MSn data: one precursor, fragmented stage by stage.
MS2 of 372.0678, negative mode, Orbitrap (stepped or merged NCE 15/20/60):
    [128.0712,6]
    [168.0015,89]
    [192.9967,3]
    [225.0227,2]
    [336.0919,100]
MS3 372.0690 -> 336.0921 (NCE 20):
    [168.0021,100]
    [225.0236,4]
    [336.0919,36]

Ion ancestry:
C16H17Cl2FN3O2- -(ClH)-> C16H16ClFN3O2-
Adduct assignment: [M+Cl]-
Give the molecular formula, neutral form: C16H17ClFN3O2
Structure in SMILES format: c12cc(F)ccc1[nH]c(C(=O)N1CCCCC1C(=O)NC)c2Cl
